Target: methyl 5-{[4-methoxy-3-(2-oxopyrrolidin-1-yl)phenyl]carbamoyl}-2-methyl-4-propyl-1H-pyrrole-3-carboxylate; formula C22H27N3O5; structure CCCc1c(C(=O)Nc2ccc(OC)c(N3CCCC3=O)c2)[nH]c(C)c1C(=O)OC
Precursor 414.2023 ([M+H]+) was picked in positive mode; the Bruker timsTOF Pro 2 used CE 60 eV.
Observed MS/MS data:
77.0390	170
79.0548	143
93.0703	138
103.0547	96
119.0742	92
120.0815	566
130.0648	92
133.0526	111
136.0636	189
136.0995	81
137.0714	87
147.0325	91
148.0767	226
150.0915	131
176.0714	999
192.0902	350
